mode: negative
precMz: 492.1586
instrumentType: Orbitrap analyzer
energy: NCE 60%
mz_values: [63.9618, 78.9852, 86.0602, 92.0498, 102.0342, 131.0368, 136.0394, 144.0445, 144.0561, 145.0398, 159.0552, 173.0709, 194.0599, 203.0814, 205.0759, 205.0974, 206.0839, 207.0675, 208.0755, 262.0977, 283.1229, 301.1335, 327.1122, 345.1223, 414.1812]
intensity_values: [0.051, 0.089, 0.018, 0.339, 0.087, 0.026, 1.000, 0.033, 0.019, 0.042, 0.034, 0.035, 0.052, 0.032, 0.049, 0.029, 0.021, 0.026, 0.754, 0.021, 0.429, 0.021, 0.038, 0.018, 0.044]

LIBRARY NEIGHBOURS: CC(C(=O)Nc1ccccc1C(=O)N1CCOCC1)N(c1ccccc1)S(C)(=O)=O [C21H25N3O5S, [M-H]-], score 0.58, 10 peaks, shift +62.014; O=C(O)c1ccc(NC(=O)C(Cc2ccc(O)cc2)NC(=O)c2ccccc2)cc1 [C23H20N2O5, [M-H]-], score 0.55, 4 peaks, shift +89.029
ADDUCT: [M-H]-
NEUTRAL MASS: 493.1671
FORMULA: C26H27N3O5S
RDBE: 15
SMILES: c1cccc(CN(c2ccccc2C(=O)Nc2ccccc2C(=O)N2CCOCC2)S(C)(=O)=O)c1
NAME: 2-[benzyl(methylsulfonyl)amino]-N-[2-(4-morpholinylcarbonyl)phenyl]benzamide
